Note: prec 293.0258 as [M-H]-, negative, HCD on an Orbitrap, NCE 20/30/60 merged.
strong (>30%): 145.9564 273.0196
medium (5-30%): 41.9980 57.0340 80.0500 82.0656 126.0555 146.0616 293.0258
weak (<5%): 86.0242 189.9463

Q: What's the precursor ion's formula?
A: C11H12Cl2FN2O2-
Q: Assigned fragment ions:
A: 273.0196 C11H11Cl2N2O2-; 145.9564 C5H2Cl2N-; 41.9980 CNO-
Q: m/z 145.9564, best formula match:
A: C5H2Cl2N-
Q: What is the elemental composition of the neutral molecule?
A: C11H13Cl2FN2O2
Q: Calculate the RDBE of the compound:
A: 5
Q: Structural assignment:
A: CC(C)(O)C(F)CNC(=O)c1cnc(Cl)cc1Cl
Q: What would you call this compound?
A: (R)-4,6-DICHLORO-N-(2-FLUORO-3-HYDROXY-3-METHYLBUTYL)NICOTINAMIDE
